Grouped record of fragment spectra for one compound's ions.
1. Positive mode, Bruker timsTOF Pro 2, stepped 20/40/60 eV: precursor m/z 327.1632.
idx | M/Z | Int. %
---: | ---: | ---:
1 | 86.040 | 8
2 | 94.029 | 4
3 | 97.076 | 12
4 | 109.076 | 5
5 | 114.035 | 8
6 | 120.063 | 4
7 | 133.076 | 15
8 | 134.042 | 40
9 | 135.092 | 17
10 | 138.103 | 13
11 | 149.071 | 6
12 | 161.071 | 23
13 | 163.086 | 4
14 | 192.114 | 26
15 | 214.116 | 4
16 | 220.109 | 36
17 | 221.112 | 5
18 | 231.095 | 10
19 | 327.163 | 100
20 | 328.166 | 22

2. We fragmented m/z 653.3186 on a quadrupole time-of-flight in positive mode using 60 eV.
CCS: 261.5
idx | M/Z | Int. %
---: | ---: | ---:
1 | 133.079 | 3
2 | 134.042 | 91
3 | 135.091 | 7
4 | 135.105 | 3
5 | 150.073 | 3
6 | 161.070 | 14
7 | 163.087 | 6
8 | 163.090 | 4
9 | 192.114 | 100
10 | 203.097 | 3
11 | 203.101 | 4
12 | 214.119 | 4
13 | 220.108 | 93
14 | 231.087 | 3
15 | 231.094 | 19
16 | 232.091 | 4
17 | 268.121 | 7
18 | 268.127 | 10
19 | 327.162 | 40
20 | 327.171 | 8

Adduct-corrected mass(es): 326.1559 from 327.1632 as [M+H]+; 326.1557 from 653.3186 as [2M+H]+.
FORMULA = C15H20F2N4O2
FRAGMENTS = from the [2M+H]+ precursor, 231.094 C10H13F2N2O2+; 220.108 C11H14N3O2+; 135.091 C8H11N2+
SMILES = c1nn(C)c(C)c1C1C(C(=O)N2CCC(F)(F)C2)CC(=O)N1C
